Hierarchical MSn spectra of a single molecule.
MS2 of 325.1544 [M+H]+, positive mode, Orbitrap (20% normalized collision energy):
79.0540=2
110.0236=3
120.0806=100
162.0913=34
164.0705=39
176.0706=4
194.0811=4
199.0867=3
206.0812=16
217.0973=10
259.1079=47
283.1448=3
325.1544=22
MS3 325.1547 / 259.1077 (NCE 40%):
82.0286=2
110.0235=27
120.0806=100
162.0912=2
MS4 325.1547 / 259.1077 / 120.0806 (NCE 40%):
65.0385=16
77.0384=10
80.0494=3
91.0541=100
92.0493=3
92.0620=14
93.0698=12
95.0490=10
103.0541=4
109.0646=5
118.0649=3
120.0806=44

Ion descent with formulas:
C19H21N2O3+, minus C5H6 gives C14H15N2O3+, minus C6H5NO3 gives C8H10N+
Formula: C19H20N2O3
Connectivity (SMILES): CC(=O)N(CN1C(=O)C2C3C=CC(C3)C2C1=O)c1ccc(C)cc1
